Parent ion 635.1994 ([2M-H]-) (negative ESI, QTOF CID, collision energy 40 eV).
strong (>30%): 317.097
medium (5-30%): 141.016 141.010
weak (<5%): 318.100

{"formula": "C16H18N2O3S", "precursor_ion": "C32H35N4O6S2-", "fragments": "317.097 C16H17N2O3S-", "smiles": "Cc1ccc(CC(CNC(=O)c2scnc2C)C(=O)O)cc1"}
